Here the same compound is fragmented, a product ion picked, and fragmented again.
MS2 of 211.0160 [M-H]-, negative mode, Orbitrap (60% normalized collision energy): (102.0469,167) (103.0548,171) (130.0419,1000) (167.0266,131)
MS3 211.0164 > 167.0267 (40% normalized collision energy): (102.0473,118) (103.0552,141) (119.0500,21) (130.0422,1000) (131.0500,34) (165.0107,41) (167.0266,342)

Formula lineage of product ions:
C10H8ClO3- -(CO2)-> C9H8ClO-
Q: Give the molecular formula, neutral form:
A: C10H9ClO3
Q: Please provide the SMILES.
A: O=C(O)C1CCOc2c(Cl)cccc21
